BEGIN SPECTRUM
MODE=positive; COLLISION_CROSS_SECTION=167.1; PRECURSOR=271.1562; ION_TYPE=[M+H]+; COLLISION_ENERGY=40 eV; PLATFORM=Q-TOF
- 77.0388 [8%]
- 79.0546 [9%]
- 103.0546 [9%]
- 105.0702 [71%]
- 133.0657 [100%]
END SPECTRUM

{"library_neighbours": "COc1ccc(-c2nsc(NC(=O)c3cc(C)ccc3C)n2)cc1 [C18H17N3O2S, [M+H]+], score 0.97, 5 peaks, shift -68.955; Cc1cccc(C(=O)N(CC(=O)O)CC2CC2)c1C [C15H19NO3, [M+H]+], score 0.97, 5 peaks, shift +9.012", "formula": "C15H18N4O", "precursor_ion": "C15H19N4O+", "diagnostic_ions": "77.0388 = phenyl", "smiles": "Cc1ccc(C(=O)Nc2nnc3n2CCCC3)c(C)c1"}
